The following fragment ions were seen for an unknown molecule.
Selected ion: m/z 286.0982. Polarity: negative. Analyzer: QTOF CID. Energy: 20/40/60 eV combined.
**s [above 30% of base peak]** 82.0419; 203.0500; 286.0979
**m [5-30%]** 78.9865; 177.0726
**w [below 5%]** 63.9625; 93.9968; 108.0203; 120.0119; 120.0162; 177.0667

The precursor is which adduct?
[M-H]-
So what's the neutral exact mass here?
287.1052
Which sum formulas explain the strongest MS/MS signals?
203.0500 C7H11N2O3S-, 108.0203 C4H2N3O-, 82.0419 C3H4N3-, 78.9865 CH3O2S-, 63.9625 O2S-
Interpret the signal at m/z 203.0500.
C7H11N2O3S-
Q: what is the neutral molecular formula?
C10H17N5O3S
Functional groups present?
sulfonamide; urea; piperidine; pyrazole
What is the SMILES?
CS(=O)(=O)N1CCC(NC(=O)Nc2cn[nH]c2)CC1
